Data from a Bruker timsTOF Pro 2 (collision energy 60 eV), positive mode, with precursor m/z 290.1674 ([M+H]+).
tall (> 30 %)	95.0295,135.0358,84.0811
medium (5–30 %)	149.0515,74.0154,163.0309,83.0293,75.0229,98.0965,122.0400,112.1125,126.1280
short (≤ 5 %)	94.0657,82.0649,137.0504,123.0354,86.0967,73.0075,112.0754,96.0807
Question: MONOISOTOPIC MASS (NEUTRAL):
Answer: 289.1590
Question: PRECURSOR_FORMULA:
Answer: C16H21FN3O+
Question: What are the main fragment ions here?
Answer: 163.0309 C8H4FN2O+; 149.0515 C8H6FN2+; 135.0358 C7H4FN2+; 112.1125 C7H14N+; 98.0965 C6H12N+; 95.0295 C6H4F+; 84.0811 C5H10N+; 75.0229 C6H3+
Question: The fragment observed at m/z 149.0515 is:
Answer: C8H6FN2+
Question: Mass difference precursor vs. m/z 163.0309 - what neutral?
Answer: C8H17N
Question: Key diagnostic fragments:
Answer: 84.0811 = tetrahydropyridinium (piperidine type)
Question: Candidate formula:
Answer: C16H20FN3O
Question: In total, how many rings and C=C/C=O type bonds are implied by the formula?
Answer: 8
Question: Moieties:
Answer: tertiary amine, benzene ring, piperidine, aryl fluoride
Question: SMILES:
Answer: CCCN1CCCC(c2nc(-c3ccc(F)cc3)no2)C1
